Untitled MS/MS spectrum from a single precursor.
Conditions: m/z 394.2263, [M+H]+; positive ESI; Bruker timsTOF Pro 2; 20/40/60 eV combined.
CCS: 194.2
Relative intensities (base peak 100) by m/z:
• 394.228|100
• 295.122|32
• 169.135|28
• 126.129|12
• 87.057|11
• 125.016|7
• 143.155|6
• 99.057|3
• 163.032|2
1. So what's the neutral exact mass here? 393.2183
2. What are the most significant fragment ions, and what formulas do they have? 295.122 C15H20ClN2O2+; 169.135 C9H17N2O+; 126.129 C8H16N+
3. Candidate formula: C21H32ClN3O2
4. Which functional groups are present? tertiary amine, urea, benzene ring, piperidine, aryl chloride
5. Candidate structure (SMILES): C1(C)CCN(CCNC(=O)NCC2(c3cccc(Cl)c3)CCOCC2)CC1
